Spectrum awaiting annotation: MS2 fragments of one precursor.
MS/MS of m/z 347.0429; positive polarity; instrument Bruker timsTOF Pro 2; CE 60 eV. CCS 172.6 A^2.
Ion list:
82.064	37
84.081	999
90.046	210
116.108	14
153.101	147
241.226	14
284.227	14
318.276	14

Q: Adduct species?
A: [M+H]+
Q: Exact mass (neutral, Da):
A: 346.0351
Q: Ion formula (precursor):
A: C13H20BrN2O2S+
Q: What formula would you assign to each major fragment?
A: 90.046 C7H6+; 84.081 C5H10N+; 82.064 C5H8N+
Q: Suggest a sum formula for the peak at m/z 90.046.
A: C7H6+
Q: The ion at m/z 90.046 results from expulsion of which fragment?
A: C6H14BrN2O2S
Q: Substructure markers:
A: 84.081 = tetrahydropyridinium (piperidine type)
Q: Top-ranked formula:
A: C13H19BrN2O2S
Q: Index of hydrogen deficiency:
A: 5
Q: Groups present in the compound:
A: secondary amine, sulfonamide, benzene ring, piperidine, aryl bromide
Q: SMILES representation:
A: Cc1cc(S(=O)(=O)N(C)C2CCNCC2)ccc1Br
